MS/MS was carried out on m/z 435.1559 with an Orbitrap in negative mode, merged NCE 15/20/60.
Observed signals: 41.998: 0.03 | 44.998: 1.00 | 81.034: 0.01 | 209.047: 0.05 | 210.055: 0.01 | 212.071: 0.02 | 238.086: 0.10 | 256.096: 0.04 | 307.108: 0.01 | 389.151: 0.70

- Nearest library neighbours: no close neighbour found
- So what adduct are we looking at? [M+HCOO]-
- Mass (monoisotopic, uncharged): 390.1580
- Which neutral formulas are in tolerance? C23H22N2O4 (-0.7 ppm), C23H28ClFS (-1.9 ppm), C16H24F6N2S (+3.2 ppm), C12H24F2N4O8 (+3.8 ppm); 62 CHNOPSFCl formulas within 5 ppm
- From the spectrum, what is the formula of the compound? C23H22N2O4
- Formula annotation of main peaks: 389.151 C23H21N2O4-; 238.086 C15H12NO2-
- Which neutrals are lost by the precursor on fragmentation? CH2O2 (formic acid from the adduct) to 389.151
- Any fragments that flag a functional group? 41.998 = cyanate
- Tentative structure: CCN1C(=O)c2ccccc2Oc2ccc(C(=O)NC(C)Cc3ccco3)cc21
- What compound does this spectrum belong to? 10-ETHYL-N-[1-(2-FURYL)-2-PROPANYL]-11-OXO-10,11-DIHYDRODIBENZO[B,F][1,4]OXAZEPINE-8-CARBOXAMIDE
